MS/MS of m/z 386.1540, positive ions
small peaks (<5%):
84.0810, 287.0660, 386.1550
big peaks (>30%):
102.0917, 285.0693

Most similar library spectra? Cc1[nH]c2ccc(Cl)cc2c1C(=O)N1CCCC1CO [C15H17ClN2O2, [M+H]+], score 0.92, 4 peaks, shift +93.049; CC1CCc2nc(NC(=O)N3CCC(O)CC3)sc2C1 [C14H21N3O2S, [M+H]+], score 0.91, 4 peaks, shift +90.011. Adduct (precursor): [M+H]+. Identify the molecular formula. C20H23N3O3S. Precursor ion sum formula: C20H24N3O3S+. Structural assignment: O=C(Nc1sc2c(c1C(=O)N1CCC(CO)C1)CCCC2)c1cccnc1. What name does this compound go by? N-{3-[3-(hydroxymethyl)pyrrolidine-1-carbonyl]-4,5,6,7-tetrahydro-1-benzothiophen-2-yl}pyridine-3-carboxamide. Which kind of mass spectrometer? Bruker timsTOF Pro 2. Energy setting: 20 eV. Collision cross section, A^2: 194.5.
